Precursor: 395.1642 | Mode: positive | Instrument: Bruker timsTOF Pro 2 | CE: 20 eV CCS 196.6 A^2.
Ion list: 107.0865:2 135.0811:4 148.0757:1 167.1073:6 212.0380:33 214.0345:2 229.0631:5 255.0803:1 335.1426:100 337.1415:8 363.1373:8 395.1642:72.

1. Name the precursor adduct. [M+H]+
2. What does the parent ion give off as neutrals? CH4O (methanol) to 363.1373
3. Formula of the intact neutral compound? C19H26N2O5S
4. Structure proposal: COC(=O)C1CC2CCCCC2N1C(=O)c1ccc(S(=O)(=O)N(C)C)cc1
